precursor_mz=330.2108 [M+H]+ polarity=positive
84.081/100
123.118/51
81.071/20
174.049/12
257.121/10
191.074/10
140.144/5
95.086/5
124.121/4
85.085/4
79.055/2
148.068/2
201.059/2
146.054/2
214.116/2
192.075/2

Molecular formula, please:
C15H25F2N5O
Peak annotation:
123.118 C9H15+, 84.081 C5H10N+, 81.071 C6H9+
Peaks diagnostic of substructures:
84.081 = tetrahydropyridinium (piperidine type)
How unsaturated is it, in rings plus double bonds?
5
Compound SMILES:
c1c(NC(=O)NC2CC(C)(C)NC(C)(C)C2)cnn1CC(F)F
Which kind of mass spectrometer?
Bruker timsTOF Pro 2
CE:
40 eV
Collision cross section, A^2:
178.8
